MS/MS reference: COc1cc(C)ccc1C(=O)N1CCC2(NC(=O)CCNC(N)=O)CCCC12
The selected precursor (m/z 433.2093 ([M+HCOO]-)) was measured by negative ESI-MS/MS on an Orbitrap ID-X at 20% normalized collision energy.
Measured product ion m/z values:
mass/charge | 41.998 | 44.998 | 327.171 | 344.198 | 387.204
Abund | 28 | 65 | 13 | 100 | 49
label | CNO- | - | C19H23N2O3- | C19H26N3O3- | C20H27N4O4-
